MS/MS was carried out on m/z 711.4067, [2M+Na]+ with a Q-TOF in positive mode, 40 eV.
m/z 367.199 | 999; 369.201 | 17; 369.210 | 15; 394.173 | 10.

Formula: C20H28N2O3
Fragments: 367.199 C20H28N2NaO3+
